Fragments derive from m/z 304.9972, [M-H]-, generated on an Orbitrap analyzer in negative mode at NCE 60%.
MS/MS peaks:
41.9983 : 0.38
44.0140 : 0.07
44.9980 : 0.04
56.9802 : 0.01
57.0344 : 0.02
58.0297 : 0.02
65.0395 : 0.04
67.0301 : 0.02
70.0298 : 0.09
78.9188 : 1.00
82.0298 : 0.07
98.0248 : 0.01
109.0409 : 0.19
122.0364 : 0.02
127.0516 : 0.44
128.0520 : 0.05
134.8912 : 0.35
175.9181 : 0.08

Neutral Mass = 306.0038
Precursor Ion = C10H14BrN2O2S-
Fragments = 175.9181 C4H3BrNS-, 82.0298 C4H4NO-, 78.9188 Br-, 70.0298 C3H4NO-, 65.0395 C5H5-, 44.0140 CH2NO-, 41.9983 CNO-
Diagnostic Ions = 78.9188 = bromide; 41.9983 = cyanate
Formula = C10H15BrN2O2S
Rdbe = 4
Groups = amide; alcohol; aryl bromide
Smiles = Cc1nsc(Br)c1C(=O)NC(C)CC(C)O
